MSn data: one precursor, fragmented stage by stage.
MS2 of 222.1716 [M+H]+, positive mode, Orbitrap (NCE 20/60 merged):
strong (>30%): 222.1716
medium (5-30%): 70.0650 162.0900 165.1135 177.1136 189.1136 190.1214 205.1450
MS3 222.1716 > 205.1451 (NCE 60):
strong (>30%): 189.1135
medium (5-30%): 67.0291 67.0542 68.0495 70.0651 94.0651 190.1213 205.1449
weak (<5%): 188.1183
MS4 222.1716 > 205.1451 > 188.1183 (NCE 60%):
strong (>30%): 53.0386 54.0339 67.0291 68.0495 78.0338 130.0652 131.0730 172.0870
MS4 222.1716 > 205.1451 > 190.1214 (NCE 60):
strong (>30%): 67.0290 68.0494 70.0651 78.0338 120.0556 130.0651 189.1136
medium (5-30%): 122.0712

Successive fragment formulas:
C11H20N5+ -(H3N)-> C11H17N4+ -(H3N)-> C11H14N3+
C11H20N5+ -(H3N)-> C11H17N4+ -(CH3)-> C10H14N4+
- Formula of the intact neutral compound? C11H19N5
- Please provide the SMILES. Nc1nc(C(C)C)cc(N2CCC(N)C2)n1
